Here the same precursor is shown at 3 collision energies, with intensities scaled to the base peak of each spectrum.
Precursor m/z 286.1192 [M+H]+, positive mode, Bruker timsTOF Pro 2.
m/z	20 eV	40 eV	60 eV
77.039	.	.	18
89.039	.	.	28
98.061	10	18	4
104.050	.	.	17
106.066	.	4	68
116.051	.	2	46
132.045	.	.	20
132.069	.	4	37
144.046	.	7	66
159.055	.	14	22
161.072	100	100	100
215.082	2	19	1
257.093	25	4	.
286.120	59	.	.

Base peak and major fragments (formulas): 257.093 C14H13N2O3+, 215.082 C12H11N2O2+, 161.072 C9H9N2O+, 159.055 C9H7N2O+, 144.046 C9H6NO+, 132.069 C8H8N2+, 132.045 C8H6NO+, 116.051 C8H6N+. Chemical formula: C15H15N3O3. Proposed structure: O=C1CCC(C(=O)Nc2cccc(-c3ncco3)c2)CN1.
